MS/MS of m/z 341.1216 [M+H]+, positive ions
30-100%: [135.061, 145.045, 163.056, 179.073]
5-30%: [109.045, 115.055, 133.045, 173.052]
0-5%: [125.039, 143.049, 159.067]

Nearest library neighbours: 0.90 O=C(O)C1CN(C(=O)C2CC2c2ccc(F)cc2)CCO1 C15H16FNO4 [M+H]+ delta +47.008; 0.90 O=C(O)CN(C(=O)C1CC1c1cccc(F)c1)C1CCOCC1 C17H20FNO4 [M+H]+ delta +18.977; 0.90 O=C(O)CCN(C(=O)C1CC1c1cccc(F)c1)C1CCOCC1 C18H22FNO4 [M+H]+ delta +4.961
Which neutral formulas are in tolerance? C18H14F2N4O (+2.2 ppm), C15H21ClN4OS (+5.5 ppm), C13H23ClFN2O3P (+7.2 ppm), C15H18F2N4OS (-7.7 ppm); 77 CHNOPSFCl formulas within 10 ppm
Top-ranked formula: C18H14F2N4O
Identify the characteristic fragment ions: 109.045 = fluorobenzyl
Detected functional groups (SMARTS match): amide, benzene ring, aryl fluoride
Inferred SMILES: O=C(Nc1cccc(F)c1-c1nc[nH]n1)C1CC1c1ccc(F)cc1
Instrument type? Bruker timsTOF Pro 2
Collision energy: 40 eV
CCS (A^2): 181.8
